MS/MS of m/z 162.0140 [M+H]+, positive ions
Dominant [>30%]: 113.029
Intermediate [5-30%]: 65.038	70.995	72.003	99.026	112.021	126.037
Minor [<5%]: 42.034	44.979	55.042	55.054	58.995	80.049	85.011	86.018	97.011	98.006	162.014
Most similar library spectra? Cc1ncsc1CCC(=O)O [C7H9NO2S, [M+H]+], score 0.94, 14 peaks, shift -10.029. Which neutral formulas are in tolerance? C6H8ClNS (+0.8 ppm). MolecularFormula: C6H8ClNS. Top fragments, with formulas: 126.037 C6H8NS+; 113.029 C5H7NS+; 112.021 C5H6NS+. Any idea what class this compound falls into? Thiazoles. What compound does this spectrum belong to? Clomethiazole. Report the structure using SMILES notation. Cc1ncsc1CCCl. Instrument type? Orbitrap ID-X. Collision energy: NCE 60.
